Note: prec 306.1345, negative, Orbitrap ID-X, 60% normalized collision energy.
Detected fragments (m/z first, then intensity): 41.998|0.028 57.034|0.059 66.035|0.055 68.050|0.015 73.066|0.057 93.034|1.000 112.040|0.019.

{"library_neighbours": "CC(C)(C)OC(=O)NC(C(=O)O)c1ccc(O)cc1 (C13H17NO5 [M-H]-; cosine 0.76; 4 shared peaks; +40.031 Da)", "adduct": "[M-H]-", "neutral_mass": "307.1420", "candidate_formulas": "C16H21NO5 (-0.6 ppm), C13H22FNO6 (-4.4 ppm), C17H17N5O (-5.0 ppm); 13 CHNOPSFCl formulas within 5 ppm", "formula": "C16H21NO5", "diagnostic_ions": "41.998 = cyanate", "smiles": "C1C(Oc2ccccc2)CN(C(=O)OC(C)(C)C)C1C(=O)O"}
